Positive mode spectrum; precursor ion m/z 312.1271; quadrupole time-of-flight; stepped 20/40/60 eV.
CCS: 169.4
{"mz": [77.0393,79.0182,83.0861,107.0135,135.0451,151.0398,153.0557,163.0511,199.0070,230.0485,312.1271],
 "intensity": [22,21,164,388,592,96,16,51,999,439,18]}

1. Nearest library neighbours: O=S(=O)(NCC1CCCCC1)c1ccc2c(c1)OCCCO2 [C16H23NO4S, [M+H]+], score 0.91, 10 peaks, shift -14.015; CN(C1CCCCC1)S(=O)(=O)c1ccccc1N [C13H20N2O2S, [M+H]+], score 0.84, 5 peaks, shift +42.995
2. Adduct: [M+H]+
3. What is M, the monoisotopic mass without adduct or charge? 311.1191
4. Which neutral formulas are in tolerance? C15H21NO4S (+2.2 ppm), C17H23Cl2N (-3.0 ppm), C16H22FNS2 (+6.6 ppm), C12H25NO4S2 (-8.6 ppm), C12H23Cl2N3O2 (+9.9 ppm); 34 CHNOPSFCl formulas within 10 ppm
5. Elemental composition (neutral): C15H21NO4S
6. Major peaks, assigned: 230.0485 C9H12NO4S+; 199.0070 C8H7O4S+; 135.0451 C8H7O2+
7. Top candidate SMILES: CN(C1CC(C)(C)C1)S(=O)(=O)c1ccc2c(c1)OCCO2
